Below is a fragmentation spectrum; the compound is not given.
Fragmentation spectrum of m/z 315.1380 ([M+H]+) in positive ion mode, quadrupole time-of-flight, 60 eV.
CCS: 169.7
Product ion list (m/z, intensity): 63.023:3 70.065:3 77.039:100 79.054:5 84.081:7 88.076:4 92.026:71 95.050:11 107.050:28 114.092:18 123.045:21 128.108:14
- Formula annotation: C14H22N2O4S
- Give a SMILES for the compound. COc1ccc(S(=O)(=O)NCC(C)N2CCOCC2)cc1
